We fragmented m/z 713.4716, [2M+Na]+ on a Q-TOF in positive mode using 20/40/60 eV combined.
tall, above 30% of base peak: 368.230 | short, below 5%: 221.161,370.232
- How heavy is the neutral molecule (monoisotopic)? 345.2416
- Which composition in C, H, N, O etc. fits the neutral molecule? C20H31N3O2
- Which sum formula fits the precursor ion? C40H62N6NaO4+
